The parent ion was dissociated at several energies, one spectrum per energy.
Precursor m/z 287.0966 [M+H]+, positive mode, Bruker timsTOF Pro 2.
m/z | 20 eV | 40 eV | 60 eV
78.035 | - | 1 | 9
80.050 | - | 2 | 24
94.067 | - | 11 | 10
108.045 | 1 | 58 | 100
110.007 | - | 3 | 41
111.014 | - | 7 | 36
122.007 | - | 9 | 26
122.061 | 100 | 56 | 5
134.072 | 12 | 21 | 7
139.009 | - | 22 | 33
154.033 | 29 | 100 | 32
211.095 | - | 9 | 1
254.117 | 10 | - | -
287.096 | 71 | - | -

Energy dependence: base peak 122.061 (C7H8NO+) at low CE -> 108.045 (C6H6NO+) at high CE.
{"fragments": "154.033 C7H8NOS+, 134.072 C7H8N3+, 122.061 C7H8NO+, 122.007 C6H4NS+, 111.014 C5H5NS+, 110.007 C5H4NS+, 108.045 C6H6NO+, 94.067 C6H8N+", "formula": "C14H14N4OS", "smiles": "COc1ccc(CSc2nnc(C)c(C)c2C#N)cn1"}
